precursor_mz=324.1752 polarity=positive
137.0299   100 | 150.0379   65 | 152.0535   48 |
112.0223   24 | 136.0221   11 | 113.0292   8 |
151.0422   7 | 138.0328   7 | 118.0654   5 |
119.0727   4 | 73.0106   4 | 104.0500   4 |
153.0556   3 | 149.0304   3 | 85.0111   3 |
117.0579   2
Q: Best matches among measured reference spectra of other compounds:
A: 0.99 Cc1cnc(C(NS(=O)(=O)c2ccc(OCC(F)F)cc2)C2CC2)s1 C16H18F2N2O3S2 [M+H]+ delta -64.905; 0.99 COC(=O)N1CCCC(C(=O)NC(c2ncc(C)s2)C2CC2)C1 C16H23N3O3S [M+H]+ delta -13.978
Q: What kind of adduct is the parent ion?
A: [M+H]+
Q: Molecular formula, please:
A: C16H25N3O2S
Q: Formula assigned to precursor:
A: C16H26N3O2S+
Q: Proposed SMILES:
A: COCC1(CNC(=O)NC(c2ncc(C)s2)C2CC2)CCC1
Q: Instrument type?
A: Bruker timsTOF Pro 2
Q: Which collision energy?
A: 60 eV
Q: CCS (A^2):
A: 179.4
